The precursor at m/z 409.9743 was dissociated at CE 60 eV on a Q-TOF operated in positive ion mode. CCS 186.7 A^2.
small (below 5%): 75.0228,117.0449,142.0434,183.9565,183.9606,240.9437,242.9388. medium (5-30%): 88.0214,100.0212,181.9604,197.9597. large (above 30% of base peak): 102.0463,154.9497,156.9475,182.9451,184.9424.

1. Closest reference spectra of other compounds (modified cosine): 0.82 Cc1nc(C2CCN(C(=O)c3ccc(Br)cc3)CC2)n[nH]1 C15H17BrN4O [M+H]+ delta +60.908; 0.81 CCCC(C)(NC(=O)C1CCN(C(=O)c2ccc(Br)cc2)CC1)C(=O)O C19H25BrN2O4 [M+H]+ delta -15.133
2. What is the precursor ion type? [M+H]+
3. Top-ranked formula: C14H12BrN5OS2
4. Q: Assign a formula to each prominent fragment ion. 240.9437 C8H6BrN2S+; 154.9497 C6H4Br+; 142.0434 C5H8N3S+; 75.0228 C6H3+
5. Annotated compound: 5-({[5-(2-bromophenyl)-1,3,4-oxadiazol-2-yl]methyl}sulfanyl)-N-cyclopropyl-1,3,4-thiadiazol-2-amine
6. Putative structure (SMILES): Brc1ccccc1-c1nnc(CSc2nnc(NC3CC3)s2)o1
